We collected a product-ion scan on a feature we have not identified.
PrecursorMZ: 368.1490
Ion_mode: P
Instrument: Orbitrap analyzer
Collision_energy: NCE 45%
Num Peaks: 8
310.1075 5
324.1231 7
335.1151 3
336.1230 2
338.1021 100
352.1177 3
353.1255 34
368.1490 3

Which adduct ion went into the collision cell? [M+H]+. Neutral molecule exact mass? 367.1420. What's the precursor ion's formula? C21H22NO5+. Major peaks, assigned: 353.1255 C20H19NO5+, 338.1021 C19H16NO5+, 324.1231 C19H18NO4+. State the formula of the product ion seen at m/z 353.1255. C20H19NO5+. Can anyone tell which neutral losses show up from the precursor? CH3 (a methyl radical) to 353.1255. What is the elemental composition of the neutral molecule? C21H21NO5. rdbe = 12. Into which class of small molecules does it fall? Organoheterocyclic compounds / Isoquinolines and derivatives. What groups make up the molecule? methoxy; benzene ring; pyridine. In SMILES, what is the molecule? COc1c(OC)ccc2cc3n(c(=O)c12)CCc1cc(OC)c(OC)cc1-3. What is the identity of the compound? Oxypalmatine.
